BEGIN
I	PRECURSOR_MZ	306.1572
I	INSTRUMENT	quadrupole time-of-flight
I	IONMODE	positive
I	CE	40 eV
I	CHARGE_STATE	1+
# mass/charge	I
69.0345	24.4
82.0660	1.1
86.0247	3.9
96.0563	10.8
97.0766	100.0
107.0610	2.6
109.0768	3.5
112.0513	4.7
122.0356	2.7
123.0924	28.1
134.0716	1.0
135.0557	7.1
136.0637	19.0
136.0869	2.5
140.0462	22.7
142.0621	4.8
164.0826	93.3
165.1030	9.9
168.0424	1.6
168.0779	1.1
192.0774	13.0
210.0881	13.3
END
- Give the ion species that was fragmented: [M+H]+
- Formula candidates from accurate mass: C14H19N5O3 (+3.7 ppm), C14H19F4N3 (-5.2 ppm), C9H17F2N9O (-8.2 ppm), C19H19N3O (-9.5 ppm), C14H22ClF2N3 (+9.5 ppm); 20 CHNOPSFCl formulas within 10 ppm
- Which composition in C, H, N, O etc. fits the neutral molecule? C14H19N5O3
- Formula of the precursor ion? C14H20N5O3+
- Formula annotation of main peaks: 164.0826 C8H10N3O+, 123.0924 C7H11N2+, 97.0766 C5H9N2+
- The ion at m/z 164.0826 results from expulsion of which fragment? C6H10N2O2
- Structural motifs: carboxylic acid; amide; pyrazole
- Please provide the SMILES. Cc1cc(C)n(C(C)CC(=O)Nc2cnn(CC(=O)O)c2)n1
